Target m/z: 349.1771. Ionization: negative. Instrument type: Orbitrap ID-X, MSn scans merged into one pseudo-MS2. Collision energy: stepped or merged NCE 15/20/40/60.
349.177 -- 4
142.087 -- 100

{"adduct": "[M-H]-", "formula": "C18H26N2O5", "fragments": "142.087 C7H12NO2-", "smiles": "COc1cccc(C(CNC(=O)N2CCC(C)(C(=O)O)CC2)OC)c1"}
